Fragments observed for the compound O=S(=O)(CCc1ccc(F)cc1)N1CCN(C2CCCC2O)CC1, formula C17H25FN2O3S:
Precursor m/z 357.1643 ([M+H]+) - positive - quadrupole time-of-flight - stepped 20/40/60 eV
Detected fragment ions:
mass	rel. int.	Ion
357.165	1.00	C17H26FN2O3S+
123.061	0.18	C8H8F+
99.092	0.16	C5H11N2+
103.055	0.14
339.154	0.10	C17H24FN2O2S+
152.132	0.10	C9H16N2+
110.097	0.06	C7H12N+
128.108	0.04	C7H14NO+
98.097	0.04	C6H12N+
151.124	0.04
77.040	0.04
124.113	0.03	C8H14N+
96.081	0.02	C6H10N+
97.089	0.02	C6H11N+
137.108	0.02
Ion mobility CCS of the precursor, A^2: 181.1
